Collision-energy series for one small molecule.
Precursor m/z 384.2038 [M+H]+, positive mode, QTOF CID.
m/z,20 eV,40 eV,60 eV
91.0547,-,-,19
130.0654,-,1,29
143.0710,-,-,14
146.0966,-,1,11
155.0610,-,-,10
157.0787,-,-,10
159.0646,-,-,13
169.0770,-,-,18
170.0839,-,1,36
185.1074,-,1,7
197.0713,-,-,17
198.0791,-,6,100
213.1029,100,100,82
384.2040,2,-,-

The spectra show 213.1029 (C13H13N2O+) as the strongest signal at low energy, with 198.0791 (C10H8N5+) taking its place at high energy.
Question: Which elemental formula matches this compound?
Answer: C20H25N5O3
Question: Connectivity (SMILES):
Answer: CCc1c(C(=O)N(C)Cc2nc(CCOC)no2)cnn1-c1ccccc1C
